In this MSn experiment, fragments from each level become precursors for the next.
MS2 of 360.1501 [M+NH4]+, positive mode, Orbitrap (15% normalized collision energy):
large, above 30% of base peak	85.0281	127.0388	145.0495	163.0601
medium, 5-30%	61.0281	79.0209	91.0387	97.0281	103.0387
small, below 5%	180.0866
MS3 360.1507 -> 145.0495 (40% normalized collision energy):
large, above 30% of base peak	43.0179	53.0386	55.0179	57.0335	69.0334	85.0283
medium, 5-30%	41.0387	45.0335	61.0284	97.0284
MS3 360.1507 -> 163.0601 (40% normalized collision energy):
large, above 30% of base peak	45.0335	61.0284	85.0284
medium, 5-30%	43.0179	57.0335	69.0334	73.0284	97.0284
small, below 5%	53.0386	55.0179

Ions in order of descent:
C12H26NO11+ -(C6H17NO7)-> C6H9O4+
C12H26NO11+ -(C6H15NO6)-> C6H11O5+
Elemental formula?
C12H22O11
Tentative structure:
O=CC(O)C(O)C(O)C(O)COC1OC(CO)C(O)C(O)C1O
Exam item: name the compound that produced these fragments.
Melibiose, pure
